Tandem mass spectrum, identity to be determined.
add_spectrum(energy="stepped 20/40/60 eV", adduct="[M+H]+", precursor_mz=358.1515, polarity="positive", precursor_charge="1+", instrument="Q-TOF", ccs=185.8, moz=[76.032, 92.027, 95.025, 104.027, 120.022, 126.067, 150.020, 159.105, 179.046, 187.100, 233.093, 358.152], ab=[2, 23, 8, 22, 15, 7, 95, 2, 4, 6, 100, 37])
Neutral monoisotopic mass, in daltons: 357.1437. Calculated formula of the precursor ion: C17H20N5O4+. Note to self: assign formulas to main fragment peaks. 233.093 C12H13N2O3+, 179.046 C8H7N2O3+, 150.020 C7H4NO3+, 126.067 C5H8N3O+, 95.025 C4H3N2O+. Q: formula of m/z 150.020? C7H4NO3+. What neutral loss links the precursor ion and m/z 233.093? C5H7N3O. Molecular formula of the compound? C17H19N5O4. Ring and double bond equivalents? 11. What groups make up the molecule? amide; nitro; benzene ring; piperidine; pyrazole. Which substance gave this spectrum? N-methyl-1-[1-(4-nitrobenzoyl)piperidin-3-yl]-1H-pyrazole-3-carboxamide. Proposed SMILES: CNC(=O)c1ccn(C2CCCN(C(=O)c3ccc([N+](=O)[O-])cc3)C2)n1.
